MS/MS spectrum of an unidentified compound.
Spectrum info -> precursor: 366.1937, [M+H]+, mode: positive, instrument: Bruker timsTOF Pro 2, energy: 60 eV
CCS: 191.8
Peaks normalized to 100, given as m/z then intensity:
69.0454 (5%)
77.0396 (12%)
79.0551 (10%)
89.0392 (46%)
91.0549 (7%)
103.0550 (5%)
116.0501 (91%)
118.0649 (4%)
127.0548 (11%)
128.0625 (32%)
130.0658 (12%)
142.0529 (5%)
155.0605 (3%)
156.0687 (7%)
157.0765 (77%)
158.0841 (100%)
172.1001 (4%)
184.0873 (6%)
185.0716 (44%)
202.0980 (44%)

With [M+H]+ as the ion type, we get M = 366.1937 - 1.0073 = 365.1864.
At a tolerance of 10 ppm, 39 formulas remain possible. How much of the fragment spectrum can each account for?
C17H24FN5O3 +0.3 ppm, 100%
C18H28N3O3P -1.1 ppm, 100%
C20H23N5O2 +3.4 ppm, 100%
C15H24ClN9 +5.8 ppm, 100%
Although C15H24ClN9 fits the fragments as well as C20H23N5O2 does, the formula is C20H23N5O2 (+3.4 ppm, RDBE 12).
Diagnostic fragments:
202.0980 C11H12N3O+, loss of C9H12N2O
185.0716 C11H9N2O+, loss of C9H15N3O
158.0841 C10H10N2+, loss of C10H14N3O2
157.0765 C10H9N2+, loss of C10H15N3O2
116.0501 C8H6N+, loss of C12H18N4O2
Each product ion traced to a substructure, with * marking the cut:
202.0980 *NC(=O)c1ccc2nnc(C)c(C)c2c1
185.0716 *C(=O)c1ccc2nnc(C)c(C)c2c1
158.0841 *c1ccc2nnc(C)c(C)c2c1
157.0765 *c1ccc2nnc(C)c(C)c2c1
Pretty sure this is Cc1nnc2ccc(C(=O)NC3CC(Cn4cccn4)CC3O)cc2c1C - formula checks out as C20H23N5O2.
